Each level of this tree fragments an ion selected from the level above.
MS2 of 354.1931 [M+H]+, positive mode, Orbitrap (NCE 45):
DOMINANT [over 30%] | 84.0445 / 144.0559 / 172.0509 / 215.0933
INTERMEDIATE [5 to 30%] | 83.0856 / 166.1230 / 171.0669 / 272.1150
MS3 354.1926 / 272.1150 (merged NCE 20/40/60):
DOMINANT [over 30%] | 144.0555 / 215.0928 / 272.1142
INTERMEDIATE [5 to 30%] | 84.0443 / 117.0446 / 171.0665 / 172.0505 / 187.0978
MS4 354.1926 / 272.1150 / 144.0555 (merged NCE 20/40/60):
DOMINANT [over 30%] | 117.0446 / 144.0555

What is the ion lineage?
C19H24N5O2+, minus C6H10 gives C13H14N5O2+, minus C5H8N2O2 gives C8H6N3+
Question: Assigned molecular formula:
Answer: C19H23N5O2
Question: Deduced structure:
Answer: c1c[nH]c(-c2cc(C(=O)NC3CCN(C4CCCCC4)C3=O)ccn2)n1
